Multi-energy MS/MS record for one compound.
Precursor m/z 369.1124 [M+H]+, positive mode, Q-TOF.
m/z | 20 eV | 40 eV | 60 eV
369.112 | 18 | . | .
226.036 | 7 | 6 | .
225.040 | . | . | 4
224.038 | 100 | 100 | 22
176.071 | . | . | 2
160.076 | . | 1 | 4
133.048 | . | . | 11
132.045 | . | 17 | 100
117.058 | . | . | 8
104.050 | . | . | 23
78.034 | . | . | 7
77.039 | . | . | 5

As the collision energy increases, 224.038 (C10H10NO3S+) gives way to 132.045 (C8H6NO+) as the dominant ion.
fragments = 224.038 C10H10NO3S+; 132.045 C8H6NO+; 104.050 C7H6N+
formula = C16H20N2O6S
smiles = O=C(O)CC1CN(C(=O)c2ccc(N3CCCS3(=O)=O)cc2)CCO1
